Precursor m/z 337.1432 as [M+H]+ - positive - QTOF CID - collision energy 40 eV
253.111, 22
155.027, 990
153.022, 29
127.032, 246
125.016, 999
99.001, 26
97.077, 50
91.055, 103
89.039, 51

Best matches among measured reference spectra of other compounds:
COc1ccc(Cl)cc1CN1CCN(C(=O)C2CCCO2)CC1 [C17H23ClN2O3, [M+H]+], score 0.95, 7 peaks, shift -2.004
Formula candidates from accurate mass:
C12H22FN4O4P (-1.0 ppm), C16H21ClN4O2 (+1.8 ppm), C14H17FN6O3 (+3.9 ppm), C10H22F2N2O8 (+4.5 ppm), C13H24F4O3S (-6.9 ppm); 63 CHNOPSFCl formulas within 10 ppm
Formula:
C16H21ClN4O2
Give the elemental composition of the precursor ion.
C16H22ClN4O2+
Which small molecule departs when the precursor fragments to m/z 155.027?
C8H14N4O
Peaks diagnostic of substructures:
125.016 = chlorobenzyl; 91.055 = benzyl/tropylium
What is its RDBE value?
8
Tentative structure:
COc1cccc(Cl)c1CN1CCN(Cc2noc(C)n2)CC1
